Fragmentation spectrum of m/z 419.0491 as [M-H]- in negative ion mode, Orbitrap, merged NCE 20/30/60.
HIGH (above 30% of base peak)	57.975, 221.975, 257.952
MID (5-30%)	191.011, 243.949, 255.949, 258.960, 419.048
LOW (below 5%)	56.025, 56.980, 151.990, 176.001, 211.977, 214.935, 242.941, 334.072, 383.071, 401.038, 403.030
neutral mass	420.0578
formula	C19H18Cl2N4OS
precursor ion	C19H17Cl2N4OS-
fragments	403.030 C19H15Cl2N3OS-, 242.941 C8H3Cl2N3S-, 191.011 C8H4ClN4-
smiles	Cc1cc(C)c(C(=O)CSc2nnc(-c3ccc(Cl)cc3Cl)n2N)c(C)c1
